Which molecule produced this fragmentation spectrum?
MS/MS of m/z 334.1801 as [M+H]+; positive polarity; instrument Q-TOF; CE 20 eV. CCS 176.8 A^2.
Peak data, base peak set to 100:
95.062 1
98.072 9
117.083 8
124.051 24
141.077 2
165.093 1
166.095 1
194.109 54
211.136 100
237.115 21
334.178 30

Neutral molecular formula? C15H20FN7O
Structure, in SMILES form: Cn1ccc(NC(=O)NCC2CC(F)CN2Cc2cncnc2)n1
